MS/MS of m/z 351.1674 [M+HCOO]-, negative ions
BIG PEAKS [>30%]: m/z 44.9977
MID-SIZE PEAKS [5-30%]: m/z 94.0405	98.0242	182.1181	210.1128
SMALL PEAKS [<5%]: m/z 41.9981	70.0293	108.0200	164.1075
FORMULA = C15H22N4O3
SMILES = O=C(NC1CCC(CO)CC1)C1CC(=O)N(c2cn[nH]c2)C1
INSTRUMENT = Orbitrap ID-X
COLLISION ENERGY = NCE 60%
